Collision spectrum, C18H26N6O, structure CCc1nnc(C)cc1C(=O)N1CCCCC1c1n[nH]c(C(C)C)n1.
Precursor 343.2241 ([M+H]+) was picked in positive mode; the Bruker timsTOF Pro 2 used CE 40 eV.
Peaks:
mz=77.040 y=33 | mz=93.071 y=26 | mz=123.092 y=35 | mz=149.072 y=65 | mz=151.087 y=68 | mz=178.134 y=36 | mz=193.146 y=100 | mz=343.225 y=37
Ion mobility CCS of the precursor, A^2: 185.3
